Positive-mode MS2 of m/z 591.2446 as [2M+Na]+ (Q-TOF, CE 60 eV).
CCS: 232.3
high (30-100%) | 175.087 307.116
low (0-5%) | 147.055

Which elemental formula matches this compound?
C15H16N4O2
Candidate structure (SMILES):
CCn1c(=O)n(Cc2noc(C3CC3)n2)c2ccccc21
What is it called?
1-[(5-cyclopropyl-1,2,4-oxadiazol-3-yl)methyl]-3-ethyl-2,3-dihydro-1H-1,3-benzodiazol-2-one
